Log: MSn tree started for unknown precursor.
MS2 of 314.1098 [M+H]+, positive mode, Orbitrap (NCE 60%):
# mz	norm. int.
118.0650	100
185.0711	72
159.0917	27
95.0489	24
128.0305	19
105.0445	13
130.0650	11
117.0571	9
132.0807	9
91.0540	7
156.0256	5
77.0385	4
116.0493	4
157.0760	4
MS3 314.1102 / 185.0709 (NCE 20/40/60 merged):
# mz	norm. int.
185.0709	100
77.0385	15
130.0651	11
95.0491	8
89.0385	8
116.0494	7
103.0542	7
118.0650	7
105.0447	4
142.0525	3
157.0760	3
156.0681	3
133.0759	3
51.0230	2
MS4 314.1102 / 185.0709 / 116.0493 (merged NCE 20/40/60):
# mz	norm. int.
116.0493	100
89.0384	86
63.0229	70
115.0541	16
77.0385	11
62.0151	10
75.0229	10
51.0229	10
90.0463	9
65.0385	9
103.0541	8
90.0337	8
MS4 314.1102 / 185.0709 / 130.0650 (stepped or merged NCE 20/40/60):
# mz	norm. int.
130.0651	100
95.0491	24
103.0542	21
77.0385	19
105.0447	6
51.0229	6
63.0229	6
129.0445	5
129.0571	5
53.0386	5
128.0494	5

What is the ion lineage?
C17H14F2N3O+, minus C6H5F2N gives C11H9N2O+, minus C2HNO gives C9H8N+
Question: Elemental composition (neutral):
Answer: C17H13F2N3O
Question: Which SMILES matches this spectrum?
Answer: Cc1c(C(=O)Nc2cc(F)cc(F)c2)cnn1-c1ccccc1
